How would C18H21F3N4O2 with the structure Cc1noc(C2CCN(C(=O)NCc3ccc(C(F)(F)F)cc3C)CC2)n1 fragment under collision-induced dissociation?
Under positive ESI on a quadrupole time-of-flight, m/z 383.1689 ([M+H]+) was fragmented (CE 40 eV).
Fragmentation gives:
ABUNDANT (30-100%) at m/z 151.088 168.114 173.058 [C9H8F3+] 194.093 [C9H12N3O2+].
LESS ABUNDANT (5-30%) at m/z 84.081 [C5H10N+] 94.066 [C6H8N+] 95.050 95.063 110.061 112.076 [C6H10NO+] 123.093.
LOW ABUNDANCE (0-5%) at m/z 82.066 [C5H8N+].
Collision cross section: 184.8
